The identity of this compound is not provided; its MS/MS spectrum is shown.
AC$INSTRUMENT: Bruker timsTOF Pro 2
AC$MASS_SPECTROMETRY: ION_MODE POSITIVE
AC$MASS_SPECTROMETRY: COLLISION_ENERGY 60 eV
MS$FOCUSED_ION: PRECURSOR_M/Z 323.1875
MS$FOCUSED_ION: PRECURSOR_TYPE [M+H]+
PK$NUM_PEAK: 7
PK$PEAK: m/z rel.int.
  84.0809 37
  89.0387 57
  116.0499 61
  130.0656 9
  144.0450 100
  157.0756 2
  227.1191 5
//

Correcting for [M+H]+, the parent compound comes out at 323.1875 - 1.0073 = 322.1802 Da.
10 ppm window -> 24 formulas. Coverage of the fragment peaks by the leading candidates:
C16H23FN4O2 -0.9 ppm, 97%
C17H27N2O2P -2.5 ppm, 97%
C19H22N4O +2.7 ppm, 99%
C16H26N4OS -7.8 ppm, 97%
Highest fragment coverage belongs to C19H22N4O, which deviates by +2.7 ppm and has RDBE 11.
Fragment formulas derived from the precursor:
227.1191 C14H15N2O+, loss of C5H8N2
144.0450 C9H6NO+, loss of C10H17N3
130.0656 C9H8N+, loss of C10H15N3O
116.0499 C8H6N+, loss of C11H17N3O
84.0809 C5H10N+, loss of C14H13N3O
Record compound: 2-{2-[(3,5-dimethyl-1H-pyrazol-1-yl)methyl]pyrrolidine-1-carbonyl}-1H-indole [C19H22N4O] Cc1cc(C)n(CC2CCCN2C(=O)c2cc3ccccc3[nH]2)n1
